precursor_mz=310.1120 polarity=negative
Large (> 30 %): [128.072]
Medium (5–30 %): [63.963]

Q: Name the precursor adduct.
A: [M-H]-
Q: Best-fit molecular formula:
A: C15H21NO4S
Q: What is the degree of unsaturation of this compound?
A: 6
Q: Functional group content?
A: carboxylic acid; sulfonamide; benzene ring; piperidine
Q: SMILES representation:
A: CCc1ccc(CS(=O)(=O)N2CCCCC2C(=O)O)cc1
Q: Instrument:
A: Bruker timsTOF Pro 2
Q: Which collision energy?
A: 40 eV
Q: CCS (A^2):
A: 174.3
